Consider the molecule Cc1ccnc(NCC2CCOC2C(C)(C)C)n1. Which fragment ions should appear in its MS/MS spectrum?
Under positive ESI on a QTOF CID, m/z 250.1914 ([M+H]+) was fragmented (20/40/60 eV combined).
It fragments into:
122.072;100 [C6H8N3+] 250.192;23 [C14H24N3O+] 93.045;15 [C5H5N2+] 110.072;6 [C5H8N3+] 80.050;5 [C5H6N+] 95.061;3 [C5H7N2+] 66.034;2 [C4H4N+] 81.070;2 [C6H9+]
